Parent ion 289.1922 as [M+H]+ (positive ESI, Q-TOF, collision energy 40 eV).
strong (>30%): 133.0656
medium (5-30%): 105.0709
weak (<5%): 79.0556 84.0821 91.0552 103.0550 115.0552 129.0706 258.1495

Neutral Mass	288.1838
Formula	C17H24N2O2
Fragments	258.1495 C16H20NO2+, 133.0656 C9H9O+, 115.0552 C9H7+, 105.0709 C8H9+, 84.0821 C5H10N+
Smiles	c1cccc2c1C(CC(=O)N1CCCC1CNC)OCC2
Name	2-(3,4-dihydro-1H-2-benzopyran-1-yl)-1-{2-[(methylamino)methyl]pyrrolidin-1-yl}ethan-1-one
